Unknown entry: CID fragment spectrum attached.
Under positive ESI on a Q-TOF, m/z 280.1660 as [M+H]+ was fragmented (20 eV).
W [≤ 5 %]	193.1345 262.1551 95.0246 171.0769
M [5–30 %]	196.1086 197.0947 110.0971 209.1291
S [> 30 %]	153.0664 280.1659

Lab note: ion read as [M+H]+, so M = 280.1660 - 1.0073 = 279.1587 Da.
10 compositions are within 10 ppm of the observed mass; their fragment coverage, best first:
C14H21N3O3 +1.5 ppm, 89%
C9H22ClN7O +4.6 ppm, 88%
C8H22N7O2P +5.2 ppm, 31%
C12H18FN7 -7.3 ppm, 18%
C14H21F4N -8.2 ppm, 18%
Taking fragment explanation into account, C14H21N3O3 ranks highest (+1.5 ppm; RDBE 6).
Candidate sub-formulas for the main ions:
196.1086 C9H14N3O2+, loss of C5H8O
153.0664 C7H9N2O2+, loss of C7H13NO
110.0971 C7H12N+, loss of C7H10N2O3
Fragmentation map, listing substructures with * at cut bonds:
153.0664 *C(=O)c1ccn(CCOC)n1
The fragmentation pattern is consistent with COCCn1ccc(C(=O)N2CCOC(C3CC3)C2)n1, formula C14H21N3O3.
